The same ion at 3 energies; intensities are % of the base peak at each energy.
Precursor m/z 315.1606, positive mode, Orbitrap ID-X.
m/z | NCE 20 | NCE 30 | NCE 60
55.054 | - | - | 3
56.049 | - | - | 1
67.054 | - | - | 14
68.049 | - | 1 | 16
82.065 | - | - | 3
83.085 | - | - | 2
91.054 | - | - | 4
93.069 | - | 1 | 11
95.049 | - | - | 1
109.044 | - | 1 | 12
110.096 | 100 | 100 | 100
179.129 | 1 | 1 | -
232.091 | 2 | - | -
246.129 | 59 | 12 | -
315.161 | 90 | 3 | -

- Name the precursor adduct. [M+H]+
- Which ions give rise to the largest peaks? 246.129 C15H17FNO+, 110.096 C7H12N+, 109.044 C7H6F+, 93.069 C7H9+, 68.049 C4H6N+, 67.054 C5H7+
- Identify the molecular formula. C17H19FN4O
- Propose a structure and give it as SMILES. C1C2CCC(CC1n1cncn1)N2C(=O)Cc1ccc(F)cc1
- Name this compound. 1-((1R,5S)-3-(1H-1,2,4-triazol-1-yl)-8-azabicyclo[3.2.1]octan-8-yl)-2-(4-fluorophenyl)ethan-1-one
